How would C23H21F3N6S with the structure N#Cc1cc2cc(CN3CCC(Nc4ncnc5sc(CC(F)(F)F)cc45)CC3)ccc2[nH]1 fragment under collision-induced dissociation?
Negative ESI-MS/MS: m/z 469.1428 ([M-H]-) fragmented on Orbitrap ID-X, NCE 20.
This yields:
(429.1287 100) C23H18FN6S-
(449.1350 23) C23H19F2N6S-
(469.1408 4) C23H20F3N6S-
